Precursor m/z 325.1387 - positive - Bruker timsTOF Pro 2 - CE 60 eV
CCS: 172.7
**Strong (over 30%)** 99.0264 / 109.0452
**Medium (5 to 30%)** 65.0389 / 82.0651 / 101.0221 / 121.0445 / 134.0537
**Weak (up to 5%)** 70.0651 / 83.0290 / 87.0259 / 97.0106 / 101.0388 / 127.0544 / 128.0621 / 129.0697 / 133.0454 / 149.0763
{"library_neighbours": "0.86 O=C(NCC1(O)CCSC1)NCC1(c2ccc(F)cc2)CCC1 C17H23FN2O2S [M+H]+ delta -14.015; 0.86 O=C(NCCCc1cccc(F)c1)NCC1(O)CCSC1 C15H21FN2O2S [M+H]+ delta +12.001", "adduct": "[M+H]+", "formula": "C16H21FN2O2S", "precursor_ion": "C16H22FN2O2S+", "diagnostic_ions": "109.0452 = fluorobenzyl", "groups": "alcohol, urea, thioether, benzene ring, aryl fluoride", "smiles": "C1CC1(CNC(=O)NCC1(O)CCSC1)c1ccccc1F"}
